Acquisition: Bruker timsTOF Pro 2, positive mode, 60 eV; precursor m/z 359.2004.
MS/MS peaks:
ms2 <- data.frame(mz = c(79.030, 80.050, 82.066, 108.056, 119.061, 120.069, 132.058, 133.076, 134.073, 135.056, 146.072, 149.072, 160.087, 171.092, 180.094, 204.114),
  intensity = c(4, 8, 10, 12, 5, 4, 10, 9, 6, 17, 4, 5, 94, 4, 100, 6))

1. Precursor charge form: [M+H]+
2. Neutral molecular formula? C18H23FN6O
3. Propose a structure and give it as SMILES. CN(C)C(=O)c1ccc(N(C)CC2CC(F)CN2c2ccncn2)nc1
